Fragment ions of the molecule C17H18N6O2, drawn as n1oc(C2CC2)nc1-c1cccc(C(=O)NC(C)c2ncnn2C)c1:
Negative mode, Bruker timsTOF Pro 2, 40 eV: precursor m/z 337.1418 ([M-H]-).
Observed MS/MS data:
strong (>30%): 109.041 [C5H5N2O-]
medium (5-30%): 82.042 [C3H4N3-] 116.038 [C7H4N2-] 186.067 [C10H8N3O-] 253.086 [C12H9N6O-] 269.116 [C13H13N6O-]
weak (<5%): 170.036 [C9H4N3O-]
CCS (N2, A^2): 189.5
